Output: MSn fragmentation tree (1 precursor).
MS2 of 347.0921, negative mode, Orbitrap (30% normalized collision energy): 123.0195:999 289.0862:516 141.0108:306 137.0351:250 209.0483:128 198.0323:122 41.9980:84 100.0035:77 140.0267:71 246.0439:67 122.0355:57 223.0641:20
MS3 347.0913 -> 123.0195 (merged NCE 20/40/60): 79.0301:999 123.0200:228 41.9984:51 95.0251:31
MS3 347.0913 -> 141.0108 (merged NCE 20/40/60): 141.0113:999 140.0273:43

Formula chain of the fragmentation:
C16H16ClN4O3- -(C11H13ClN2O)-> C5H3N2O2-
C16H16ClN4O3- -(C9H10N4O2)-> C7H6ClO-
Which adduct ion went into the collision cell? [M-H]-
State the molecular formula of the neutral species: C16H17ClN4O3
Connectivity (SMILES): C(=O)(COc1ccc(Cl)c(C)c1)NCCNC(=O)c1cnccn1
